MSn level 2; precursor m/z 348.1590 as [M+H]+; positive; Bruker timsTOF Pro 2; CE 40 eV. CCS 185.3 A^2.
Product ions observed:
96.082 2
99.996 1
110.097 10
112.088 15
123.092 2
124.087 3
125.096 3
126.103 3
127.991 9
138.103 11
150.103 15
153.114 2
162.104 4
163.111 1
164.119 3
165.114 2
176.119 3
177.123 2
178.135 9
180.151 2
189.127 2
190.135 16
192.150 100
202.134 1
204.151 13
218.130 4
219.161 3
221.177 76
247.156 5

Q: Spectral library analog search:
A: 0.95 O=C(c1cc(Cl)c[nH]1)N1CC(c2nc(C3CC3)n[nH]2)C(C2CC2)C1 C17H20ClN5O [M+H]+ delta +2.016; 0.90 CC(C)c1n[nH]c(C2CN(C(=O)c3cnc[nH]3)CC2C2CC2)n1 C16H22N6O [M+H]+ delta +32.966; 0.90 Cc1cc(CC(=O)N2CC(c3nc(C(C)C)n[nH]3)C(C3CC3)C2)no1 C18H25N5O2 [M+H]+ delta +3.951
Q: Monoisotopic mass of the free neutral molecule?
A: 347.1513
Q: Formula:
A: C17H22ClN5O
Q: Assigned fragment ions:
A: 247.156 C13H19N4O+, 221.177 C12H21N4+, 192.150 C11H18N3+, 150.103 C8H12N3+, 138.103 C7H12N3+, 127.991 C5H3ClNO+, 112.088 C5H10N3+, 110.097 C7H12N+
Q: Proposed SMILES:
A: C1(C2CN(C(=O)c3cc(Cl)c[nH]3)CC2c2nc(C(C)C)n[nH]2)CC1
